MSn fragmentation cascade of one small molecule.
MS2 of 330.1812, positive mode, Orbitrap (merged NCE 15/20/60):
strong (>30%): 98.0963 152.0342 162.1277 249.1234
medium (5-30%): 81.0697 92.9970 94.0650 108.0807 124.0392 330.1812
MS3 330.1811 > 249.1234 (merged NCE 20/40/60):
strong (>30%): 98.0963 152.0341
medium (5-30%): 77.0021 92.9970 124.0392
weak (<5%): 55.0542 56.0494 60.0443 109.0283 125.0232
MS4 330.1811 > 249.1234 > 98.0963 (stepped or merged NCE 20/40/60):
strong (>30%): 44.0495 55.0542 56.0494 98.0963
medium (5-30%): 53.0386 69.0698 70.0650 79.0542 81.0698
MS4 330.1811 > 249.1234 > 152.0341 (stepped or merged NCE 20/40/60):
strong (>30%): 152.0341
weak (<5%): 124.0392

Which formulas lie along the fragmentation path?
C18H24N3O3+ -(C5H7N)-> C13H17N2O3+ -(C7H5NO3)-> C6H12N+
C18H24N3O3+ -(C5H7N)-> C13H17N2O3+ -(C6H11N)-> C7H6NO3+
Adduct	[M+H]+
Formula	C18H23N3O3
Smiles	COc1cc(=O)[nH]cc1C(=O)N1CCCCCC1c1cccn1C
